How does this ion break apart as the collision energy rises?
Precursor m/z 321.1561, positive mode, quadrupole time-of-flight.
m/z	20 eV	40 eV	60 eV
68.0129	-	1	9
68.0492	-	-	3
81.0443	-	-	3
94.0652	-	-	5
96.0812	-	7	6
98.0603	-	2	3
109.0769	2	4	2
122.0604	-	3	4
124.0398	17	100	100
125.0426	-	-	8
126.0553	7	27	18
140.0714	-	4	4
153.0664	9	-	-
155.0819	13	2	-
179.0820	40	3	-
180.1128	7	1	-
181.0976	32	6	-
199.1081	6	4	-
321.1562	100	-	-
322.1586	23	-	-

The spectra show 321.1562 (C15H21N4O4+) as the strongest signal at low energy, with 124.0398 (C6H6NO2+) taking its place at high energy.
Question: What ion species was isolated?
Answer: [M+H]+
Question: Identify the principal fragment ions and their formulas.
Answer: 181.0976 C9H13N2O2+; 179.0820 C9H11N2O2+; 155.0819 C7H11N2O2+; 126.0553 C6H8NO2+; 124.0398 C6H6NO2+
Question: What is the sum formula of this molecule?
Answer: C15H20N4O4
Question: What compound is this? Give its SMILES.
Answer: CCc1ocnc1C(=O)N1CC(N2CC(C(=O)NC)CC2=O)C1
